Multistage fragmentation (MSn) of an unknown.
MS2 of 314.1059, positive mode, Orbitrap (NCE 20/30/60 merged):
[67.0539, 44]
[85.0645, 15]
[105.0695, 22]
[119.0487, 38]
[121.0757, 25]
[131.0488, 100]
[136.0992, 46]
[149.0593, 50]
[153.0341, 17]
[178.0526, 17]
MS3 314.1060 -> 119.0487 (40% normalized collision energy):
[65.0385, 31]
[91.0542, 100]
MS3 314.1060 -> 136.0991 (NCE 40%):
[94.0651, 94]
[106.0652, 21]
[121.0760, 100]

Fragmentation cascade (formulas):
C14H20NO5S+ -(C6H13NO4S)-> C8H7O+
{"adduct": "[M+H]+", "formula": "C14H19NO5S", "smiles": "O=C(O)c1ccc(CCNS(=O)(=O)CC2CCCO2)cc1"}
